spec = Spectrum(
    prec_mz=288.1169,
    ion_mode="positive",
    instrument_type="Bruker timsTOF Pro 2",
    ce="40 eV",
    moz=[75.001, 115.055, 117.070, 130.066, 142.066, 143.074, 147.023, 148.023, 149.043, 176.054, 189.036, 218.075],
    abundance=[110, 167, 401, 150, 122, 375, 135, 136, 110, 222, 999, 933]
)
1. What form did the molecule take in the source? [M+H]+
2. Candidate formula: C15H17N3OS
3. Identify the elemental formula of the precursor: C15H18N3OS+
4. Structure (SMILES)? CC(C)C(=O)Nc1nnc(C2(c3ccccc3)CC2)s1
